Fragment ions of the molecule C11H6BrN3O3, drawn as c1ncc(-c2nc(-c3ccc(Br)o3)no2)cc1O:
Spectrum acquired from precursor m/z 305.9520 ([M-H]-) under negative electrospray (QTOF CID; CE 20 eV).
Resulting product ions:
78.9176 23
171.0196 8
182.0362 13
183.0195 7
198.0304 65
199.0145 24
226.0259 22
305.9516 100
